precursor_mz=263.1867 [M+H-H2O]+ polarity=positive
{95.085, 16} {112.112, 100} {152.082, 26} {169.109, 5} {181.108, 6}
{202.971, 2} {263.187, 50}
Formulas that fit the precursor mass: C14H24N4O2 (+0.2 ppm), C9H25ClN8 (+3.3 ppm), C11H25FN4O3 (-3.9 ppm), C13H28O6 (+5.0 ppm)
Which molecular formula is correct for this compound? C14H24N4O2
Determine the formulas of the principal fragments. 181.108 C8H13N4O+, 169.109 C7H13N4O+, 152.082 C7H10N3O+, 112.112 C7H14N+, 95.085 C7H11+
Connectivity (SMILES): CCc1nn(C)cc1NC(=O)NCC1(O)CCCCC1
Which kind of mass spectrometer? Orbitrap ID-X
Which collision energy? NCE 20
